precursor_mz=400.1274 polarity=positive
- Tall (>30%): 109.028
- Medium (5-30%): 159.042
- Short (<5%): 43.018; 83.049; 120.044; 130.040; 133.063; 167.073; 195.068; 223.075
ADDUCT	[M+H]+
CANDIDATE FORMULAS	C16H19F6N3S (-0.7 ppm), C17H22ClN3O6 (+1.0 ppm), C21H16F3N3O2 (+1.7 ppm), C13H20F3N5O4S (+3.3 ppm); 79 CHNOPSFCl formulas within 5 ppm
FORMULA	C21H16F3N3O2
FRAGMENTS	159.042 C8H6F3+; 109.028 C6H5O2+; 83.049 C5H7O+
SMILES	Cc1occc1C(=O)Nc1nn(Cc2ccc(C(F)(F)F)cc2)c2ccccc12
NAME	NP-G2-044
INSTRUMENT	Orbitrap ID-X
COLLISION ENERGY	NCE 60%
